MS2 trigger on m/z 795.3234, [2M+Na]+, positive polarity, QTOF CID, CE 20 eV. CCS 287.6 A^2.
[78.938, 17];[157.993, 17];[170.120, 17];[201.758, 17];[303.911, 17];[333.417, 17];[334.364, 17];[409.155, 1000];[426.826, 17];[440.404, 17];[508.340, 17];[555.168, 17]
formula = C21H26N2O3S
smiles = NCC1CCC(NC(=O)c2cccc(CS(=O)(=O)c3ccccc3)c2)CC1
